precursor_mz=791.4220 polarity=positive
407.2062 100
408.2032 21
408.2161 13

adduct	[2M+Na]+
neutral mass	384.2161
formula	C21H28N4O3
fragments	407.2062 C21H28N4NaO3+
instrument	Bruker timsTOF Pro 2
collision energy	60 eV
ccs	283.7
